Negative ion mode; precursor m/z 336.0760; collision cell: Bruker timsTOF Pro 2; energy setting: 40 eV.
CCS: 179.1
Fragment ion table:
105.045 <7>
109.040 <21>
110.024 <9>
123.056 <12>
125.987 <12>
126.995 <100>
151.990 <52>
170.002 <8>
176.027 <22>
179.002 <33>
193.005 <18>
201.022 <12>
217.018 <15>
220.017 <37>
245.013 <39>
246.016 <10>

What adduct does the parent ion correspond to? [M-H]-. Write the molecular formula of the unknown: C15H16ClN3O4. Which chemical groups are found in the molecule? amide, phenol, methoxy, benzene ring, pyrrolidine, aryl chloride. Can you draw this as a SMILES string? COC1CC(c2nc(C)no2)N(C(=O)c2ccc(Cl)cc2O)C1. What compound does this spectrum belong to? 5-chloro-2-[(2R,4S)-4-methoxy-2-(3-methyl-1,2,4-oxadiazol-5-yl)pyrrolidine-1-carbonyl]phenol.
